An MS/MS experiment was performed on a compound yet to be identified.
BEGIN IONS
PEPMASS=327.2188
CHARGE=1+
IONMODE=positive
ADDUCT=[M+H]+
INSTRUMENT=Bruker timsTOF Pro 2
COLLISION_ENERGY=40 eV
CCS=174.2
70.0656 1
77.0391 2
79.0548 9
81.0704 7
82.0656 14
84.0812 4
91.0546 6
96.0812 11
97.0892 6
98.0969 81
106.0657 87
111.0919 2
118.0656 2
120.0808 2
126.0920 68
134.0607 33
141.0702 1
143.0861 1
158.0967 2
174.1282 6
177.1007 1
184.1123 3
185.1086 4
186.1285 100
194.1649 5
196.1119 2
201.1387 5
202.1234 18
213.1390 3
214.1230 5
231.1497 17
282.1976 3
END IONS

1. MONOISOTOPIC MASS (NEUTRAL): 326.2107
2. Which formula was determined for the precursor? C19H27N4O+
3. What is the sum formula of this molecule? C19H26N4O
4. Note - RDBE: 9
5. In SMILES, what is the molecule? Cc1cc(C)n(CC2CCCCN2C(C(N)=O)c2ccccc2)n1
6. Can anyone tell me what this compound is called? 2-{2-[(3,5-dimethyl-1H-pyrazol-1-yl)methyl]piperidin-1-yl}-2-phenylacetamide
